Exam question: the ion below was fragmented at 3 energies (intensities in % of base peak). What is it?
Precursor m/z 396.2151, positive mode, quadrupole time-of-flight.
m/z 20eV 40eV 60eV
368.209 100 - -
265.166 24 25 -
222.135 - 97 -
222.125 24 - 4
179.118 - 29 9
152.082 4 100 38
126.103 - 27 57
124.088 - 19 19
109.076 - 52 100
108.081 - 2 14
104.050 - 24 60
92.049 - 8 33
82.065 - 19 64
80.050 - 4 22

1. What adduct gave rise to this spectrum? [M+H]+
2. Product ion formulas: 222.125 C11H16N3O2+, 179.118 C10H15N2O+, 152.082 C7H10N3O+, 126.103 C6H12N3+, 124.088 C6H10N3+, 109.076 C6H9N2+, 108.081 C7H10N+, 92.049 C6H6N+
3. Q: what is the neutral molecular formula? C20H25N7O2
4. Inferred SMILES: CC(C)c1nc(C2CCN(C(=O)C(C)n3nnc(-c4ccccc4)n3)CC2)no1
